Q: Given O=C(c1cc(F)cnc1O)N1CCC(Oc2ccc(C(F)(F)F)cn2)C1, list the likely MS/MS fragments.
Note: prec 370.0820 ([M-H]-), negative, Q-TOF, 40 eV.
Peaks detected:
S, above 30% of base peak: 162.017. M, 5-30%: 207.058 142.011. W, below 5%: 115.000 112.020.
